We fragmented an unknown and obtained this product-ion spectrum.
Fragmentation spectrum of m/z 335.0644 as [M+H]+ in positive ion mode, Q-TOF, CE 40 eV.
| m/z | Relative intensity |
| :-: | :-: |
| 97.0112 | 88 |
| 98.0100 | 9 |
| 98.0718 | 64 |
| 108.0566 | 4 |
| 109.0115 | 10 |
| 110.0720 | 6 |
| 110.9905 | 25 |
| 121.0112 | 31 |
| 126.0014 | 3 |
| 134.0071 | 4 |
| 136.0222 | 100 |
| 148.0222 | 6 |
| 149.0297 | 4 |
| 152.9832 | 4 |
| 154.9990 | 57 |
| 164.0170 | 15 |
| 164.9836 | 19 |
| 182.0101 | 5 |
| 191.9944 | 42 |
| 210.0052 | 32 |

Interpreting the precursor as [M+H]+ gives M = 335.0644 - 1.0073, i.e. 334.0571 Da.
109 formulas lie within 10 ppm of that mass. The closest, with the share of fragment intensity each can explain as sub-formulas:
C11H15FN4O3S2 +0.5 ppm, 100%
C12H19N2O3PS2 -1.0 ppm, 100%
C7H11F4N6O3P +1.5 ppm, 100%
C11H13ClF2N6S -2.3 ppm, 98%
C14H14N4O2S2 +3.9 ppm, 100%
Equal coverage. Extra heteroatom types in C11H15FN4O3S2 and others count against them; C14H14N4O2S2 stands (+3.9 ppm, RDBE 10).
Observed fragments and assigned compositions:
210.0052 C9H8NOS2+, loss of C5H7N3O
191.9944 C9H6NS2+, loss of C5H9N3O2
182.0101 C8H8NS2+, loss of C6H7N3O2
164.0170 C8H6NOS+, loss of C6H9N3OS
148.0222 C8H6NS+, loss of C6H9N3O2S
136.0222 C7H6NS+, loss of C7H9N3O2S
110.9905 C5H3OS+, loss of C9H12N4OS
110.0720 C5H8N3+, loss of C9H7NO2S2
98.0718 C4H8N3+, loss of C10H7NO2S2
Suggested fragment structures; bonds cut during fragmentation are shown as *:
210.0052 *CSCc1cc(-c2cccs2)on1
164.0170 *Cc1cc(-c2cccs2)on1
98.0718 *Nc1cc(C)n[nH]1
Output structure Cc1cc(NC(=O)CSCc2cc(-c3cccs3)on2)[nH]n1, formula C14H14N4O2S2.
